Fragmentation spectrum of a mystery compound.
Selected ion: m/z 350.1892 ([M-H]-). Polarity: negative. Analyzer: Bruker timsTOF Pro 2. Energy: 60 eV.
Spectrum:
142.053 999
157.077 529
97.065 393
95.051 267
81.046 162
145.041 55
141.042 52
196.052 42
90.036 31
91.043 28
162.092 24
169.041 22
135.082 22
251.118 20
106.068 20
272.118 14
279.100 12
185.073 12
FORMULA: C21H25N3O2
SMILES: Cc1ccn(-c2ccc(C(=O)NC3C4CCOC4C34CCCC4)cc2)n1
NAME: 4-(3-methyl-1H-pyrazol-1-yl)-N-{4-oxaspiro[bicyclo[3.2.0]heptane-6,1'-cyclopentan]-7-yl}benzamide
